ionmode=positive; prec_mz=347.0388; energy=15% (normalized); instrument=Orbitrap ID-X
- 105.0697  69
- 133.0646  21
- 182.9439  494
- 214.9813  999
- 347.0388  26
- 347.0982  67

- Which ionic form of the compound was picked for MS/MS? [M+H]+
- Based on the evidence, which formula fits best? C16H15BrN2O2
- Give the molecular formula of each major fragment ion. 214.9813 C7H8BrN2O+, 182.9439 C7H4BrO+, 105.0697 C8H9+
- Canonical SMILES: O=C(CCc1ccccc1)NNC(=O)c1ccccc1Br
